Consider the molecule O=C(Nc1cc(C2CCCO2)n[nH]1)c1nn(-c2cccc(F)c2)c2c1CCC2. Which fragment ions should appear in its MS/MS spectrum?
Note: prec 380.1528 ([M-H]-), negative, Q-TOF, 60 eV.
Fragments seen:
95.030 (5.1) C6H4F-; 110.041 (5.2); 134.041 (25.8); 148.054 (14.2); 174.073 (12.9); 199.068 (12.5) C12H8FN2-; 201.084 (100.0) C12H10FN2-
CCS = 203.5
